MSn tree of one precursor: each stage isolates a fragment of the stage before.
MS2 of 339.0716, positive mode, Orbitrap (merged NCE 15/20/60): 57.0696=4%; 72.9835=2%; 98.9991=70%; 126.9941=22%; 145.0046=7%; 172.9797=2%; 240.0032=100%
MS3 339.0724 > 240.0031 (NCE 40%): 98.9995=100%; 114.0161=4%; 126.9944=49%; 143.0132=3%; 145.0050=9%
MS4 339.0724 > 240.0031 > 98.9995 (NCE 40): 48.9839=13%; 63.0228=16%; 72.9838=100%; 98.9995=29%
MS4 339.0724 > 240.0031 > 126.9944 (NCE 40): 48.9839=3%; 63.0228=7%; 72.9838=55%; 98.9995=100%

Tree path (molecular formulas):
C13H15ClF3N2O3+ -(C5H9NO)-> C8H6ClF3NO2+ -(C3H2F3NO2)-> C5H4Cl+
C13H15ClF3N2O3+ -(C5H9NO)-> C8H6ClF3NO2+ -(C2H2F3NO)-> C6H4ClO+
ADDUCT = [M+H]+
FORMULA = C13H14ClF3N2O3
NAME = N-(sec-butyl)-N'-[5-chloro-2-(trifluoromethyl)-1,3-benzodioxol-2-yl]urea
SMILES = CCC(C)NC(=O)NC1(C(F)(F)F)Oc2ccc(Cl)cc2O1
